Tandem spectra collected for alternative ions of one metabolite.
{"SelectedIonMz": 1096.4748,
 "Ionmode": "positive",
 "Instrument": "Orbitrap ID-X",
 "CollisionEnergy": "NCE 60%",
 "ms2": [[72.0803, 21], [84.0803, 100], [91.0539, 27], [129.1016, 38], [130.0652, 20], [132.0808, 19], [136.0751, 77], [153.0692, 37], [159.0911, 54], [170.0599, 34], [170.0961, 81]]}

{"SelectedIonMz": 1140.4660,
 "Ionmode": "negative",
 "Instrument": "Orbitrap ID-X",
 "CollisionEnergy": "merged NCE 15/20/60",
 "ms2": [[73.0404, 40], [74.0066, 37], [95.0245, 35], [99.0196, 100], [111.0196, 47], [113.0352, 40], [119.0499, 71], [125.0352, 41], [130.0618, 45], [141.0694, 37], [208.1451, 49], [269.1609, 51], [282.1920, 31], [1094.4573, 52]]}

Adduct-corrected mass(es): 1095.4675 from 1096.4748 as [M+H]+, 1095.4678 from 1140.4660 as [M+HCOO]-.
Formula: C54H69N11O10S2
Fragments: from the [M+HCOO]- precursor, 1094.4573 C54H68N11O10S2-, 125.0352 C5H5N2O2-
Class: Organic acids and derivatives > Carboxylic acids and derivatives > Amino acids, peptides, and analogues
Name: Lanreotide
Smiles: c1[nH]c2ccccc2c1CC1NC(=O)C(Cc2ccc(O)cc2)NC(=O)C(NC(=O)C(N)Cc2ccc3ccccc3c2)CSSCC(C(=O)NC(C(N)=O)C(C)O)NC(=O)C(C(C)C)NC(=O)C(CCCCN)NC1=O
